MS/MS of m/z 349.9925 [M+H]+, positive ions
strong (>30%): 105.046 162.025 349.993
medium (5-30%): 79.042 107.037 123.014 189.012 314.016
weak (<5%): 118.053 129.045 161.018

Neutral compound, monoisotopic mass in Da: 348.9843. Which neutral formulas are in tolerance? C15H9Cl2N3OS (+2.5 ppm), C13H2ClF6N3 (+3.1 ppm), C10H15Cl2FNO3PS (-5.5 ppm); 108 CHNOPSFCl formulas within 10 ppm. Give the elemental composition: C15H9Cl2N3OS. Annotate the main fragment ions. 189.012 C9H5N2OS+, 162.025 C8H6N2S+, 79.042 C5H5N+. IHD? 12. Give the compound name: N-(2,4-dichlorophenyl)-2-(pyridin-4-yl)-1,3-thiazole-4-carboxamide. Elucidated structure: O=C(Nc1ccc(Cl)cc1Cl)c1csc(-c2ccncc2)n1. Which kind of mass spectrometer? Bruker timsTOF Pro 2. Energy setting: 40 eV. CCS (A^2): 187.2.
